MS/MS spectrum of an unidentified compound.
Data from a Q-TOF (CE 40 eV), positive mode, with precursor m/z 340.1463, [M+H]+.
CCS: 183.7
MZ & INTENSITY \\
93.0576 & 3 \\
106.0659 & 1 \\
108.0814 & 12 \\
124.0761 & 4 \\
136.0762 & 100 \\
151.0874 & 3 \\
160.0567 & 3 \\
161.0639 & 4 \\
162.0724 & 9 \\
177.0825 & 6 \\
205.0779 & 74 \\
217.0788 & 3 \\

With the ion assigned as [M+H]+, the free molecule has mass 340.1463 - 1.0073 = 339.1390.
Taking C19H18FN3O2 from the 52 candidates at 10 ppm (+2.1 ppm error, RDBE 12).
Interpreting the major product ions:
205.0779 C11H10FN2O+, loss of C8H9NO
177.0825 C10H10FN2+, loss of C9H9NO2
162.0724 C10H9FN+, loss of C9H10N2O2
161.0639 C10H8FN+, loss of C9H11N2O2
136.0762 C8H10NO+, loss of C11H9FN2O
124.0761 C7H10NO+, loss of C12H9FN2O
The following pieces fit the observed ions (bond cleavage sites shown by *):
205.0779 *NC(=O)c1cc(C)nc2cc(F)ccc12
162.0724 *c1cc(C)nc2cc(F)ccc12
161.0639 *c1cc(C)nc2cc(F)ccc12
136.0762 *Cc1c(C)cc(C)[nH]c1=O
On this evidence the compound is N-[(4,6-dimethyl-2-oxo-1,2-dihydropyridin-3-yl)methyl]-7-fluoro-2-methylquinoline-4-carboxamide (C19H18FN3O2), SMILES c1c(F)ccc2c(C(=O)NCc3c(C)cc(C)[nH]c3=O)cc(C)nc12.
